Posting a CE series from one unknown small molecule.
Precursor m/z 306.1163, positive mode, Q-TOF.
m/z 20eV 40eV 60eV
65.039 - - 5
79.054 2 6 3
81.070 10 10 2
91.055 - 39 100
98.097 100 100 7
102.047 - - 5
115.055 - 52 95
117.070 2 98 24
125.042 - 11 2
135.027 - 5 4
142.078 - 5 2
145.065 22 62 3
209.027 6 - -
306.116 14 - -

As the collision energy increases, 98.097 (C6H12N+) gives way to 91.055 (C7H7+) as the dominant ion.
What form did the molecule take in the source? [M+H]+
Major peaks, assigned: 145.065 C10H9O+; 125.042 C7H9S+; 117.070 C9H9+; 115.055 C9H7+; 98.097 C6H12N+; 91.055 C7H7+
Which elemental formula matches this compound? C16H19NO3S
Best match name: N-cyclopropyl-5-methyl-1,1-dioxo-N-(prop-2-en-1-yl)-2,3-dihydro-1lambda6-benzothiophene-2-carboxamide
Canonical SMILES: C=CCN(C(=O)C1Cc2cc(C)ccc2S1(=O)=O)C1CC1
